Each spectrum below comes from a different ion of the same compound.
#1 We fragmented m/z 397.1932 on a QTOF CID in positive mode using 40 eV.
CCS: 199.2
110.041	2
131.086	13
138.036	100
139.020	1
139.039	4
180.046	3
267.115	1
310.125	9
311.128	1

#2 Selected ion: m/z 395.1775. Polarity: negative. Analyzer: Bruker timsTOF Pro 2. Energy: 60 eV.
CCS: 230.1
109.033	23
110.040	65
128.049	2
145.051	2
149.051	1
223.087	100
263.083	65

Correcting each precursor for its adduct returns 396.1859 from 397.1932 as [M+H]+, 396.1848 from 395.1775 as [M-H]-.
- What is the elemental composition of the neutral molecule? C23H25FN2O3
- For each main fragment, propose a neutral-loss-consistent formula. from the [M+H]+ precursor, 310.125 C19H17FNO2+; 138.036 C7H5FNO+; 131.086 C10H11+
- Best-matching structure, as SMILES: c1cc(C(=O)N2CCOCC2)c(F)cc1NC(=O)CC1CCCc2ccccc21
